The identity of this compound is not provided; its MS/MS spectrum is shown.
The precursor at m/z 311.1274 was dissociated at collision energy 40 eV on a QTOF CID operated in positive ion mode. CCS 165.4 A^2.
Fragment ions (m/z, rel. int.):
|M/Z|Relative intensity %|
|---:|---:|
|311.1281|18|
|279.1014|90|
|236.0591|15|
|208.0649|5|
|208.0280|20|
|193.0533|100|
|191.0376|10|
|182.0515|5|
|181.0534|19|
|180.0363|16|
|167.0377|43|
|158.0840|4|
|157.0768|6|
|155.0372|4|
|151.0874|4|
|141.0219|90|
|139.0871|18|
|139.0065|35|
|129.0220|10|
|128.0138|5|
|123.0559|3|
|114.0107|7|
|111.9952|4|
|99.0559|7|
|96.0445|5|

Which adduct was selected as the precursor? [M+H]+. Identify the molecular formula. C14H19ClN4O2. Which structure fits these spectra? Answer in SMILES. COCCN1C(=O)NC2CN(c3ccncc3Cl)CCC21.
